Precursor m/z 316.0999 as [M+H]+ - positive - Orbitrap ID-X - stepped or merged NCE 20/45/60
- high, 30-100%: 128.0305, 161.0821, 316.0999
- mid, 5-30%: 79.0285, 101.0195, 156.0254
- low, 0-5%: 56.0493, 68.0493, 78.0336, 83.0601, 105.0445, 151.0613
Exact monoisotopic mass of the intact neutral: 315.0932. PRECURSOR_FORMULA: C15H12F2N5O+. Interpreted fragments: 161.0821 C8H9N4+, 156.0254 C7H4F2NO+, 128.0305 C6H4F2N+. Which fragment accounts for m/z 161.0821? C8H9N4+. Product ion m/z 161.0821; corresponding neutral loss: C7H3F2NO. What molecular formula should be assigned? C15H11F2N5O. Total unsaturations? 12. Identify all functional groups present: amide; benzene ring; aryl fluoride. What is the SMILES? C1(c2nnc3ccc(C(=O)Nc4ccc(F)c(F)c4)nn23)CC1.
